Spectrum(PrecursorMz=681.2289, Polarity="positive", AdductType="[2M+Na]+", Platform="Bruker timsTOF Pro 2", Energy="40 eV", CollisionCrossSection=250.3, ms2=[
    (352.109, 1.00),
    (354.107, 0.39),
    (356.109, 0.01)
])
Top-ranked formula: C16H21ClFNO3
